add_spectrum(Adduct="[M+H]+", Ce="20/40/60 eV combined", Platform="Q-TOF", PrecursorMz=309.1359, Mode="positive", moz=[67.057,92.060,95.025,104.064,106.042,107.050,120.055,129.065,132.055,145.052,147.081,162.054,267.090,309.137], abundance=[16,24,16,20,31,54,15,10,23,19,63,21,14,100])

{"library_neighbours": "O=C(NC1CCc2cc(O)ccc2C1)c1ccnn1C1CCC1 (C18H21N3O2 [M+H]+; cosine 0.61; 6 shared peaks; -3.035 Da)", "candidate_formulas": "C11H22Cl2N6 (+1.0 ppm), C17H16N4O2 (+4.2 ppm), C17H24OS2 (+5.7 ppm); 35 CHNOPSFCl formulas within 10 ppm", "formula": "C17H16N4O2", "fragments": "147.081 C10H11O+, 107.050 C7H7O+, 104.064 C8H8+", "groups": "phenol, benzene ring", "name": "4-{1-cyclopropyl-2-[3-(pyrazin-2-yl)-1,2,4-oxadiazol-5-yl]ethyl}phenol", "smiles": "Oc1ccc(C(Cc2nc(-c3cnccn3)no2)C2CC2)cc1"}
